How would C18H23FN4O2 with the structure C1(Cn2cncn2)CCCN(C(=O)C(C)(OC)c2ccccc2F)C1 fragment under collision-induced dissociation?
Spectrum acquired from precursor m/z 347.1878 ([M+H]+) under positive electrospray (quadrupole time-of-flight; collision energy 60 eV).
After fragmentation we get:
218.1360: 25
164.0875: 21
153.0720: 51
129.0453: 48
123.0615: 33
121.0456: 999
109.0454: 57
103.0549: 38
101.0392: 498
91.0549: 33
75.0233: 55
Ion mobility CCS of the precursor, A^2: 177.1
